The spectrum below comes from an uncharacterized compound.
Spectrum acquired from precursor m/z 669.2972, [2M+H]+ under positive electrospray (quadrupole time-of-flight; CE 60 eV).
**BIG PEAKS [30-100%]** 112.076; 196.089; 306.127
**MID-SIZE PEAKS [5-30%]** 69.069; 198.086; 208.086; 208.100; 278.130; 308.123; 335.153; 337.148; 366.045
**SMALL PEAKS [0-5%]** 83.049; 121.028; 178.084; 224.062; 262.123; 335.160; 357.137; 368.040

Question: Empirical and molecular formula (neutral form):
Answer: C18H23ClN2O2
Question: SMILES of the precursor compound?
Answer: CC1(C(=O)N2CCC(c3cccc(Cl)c3)CC2)CCC(=O)NC1
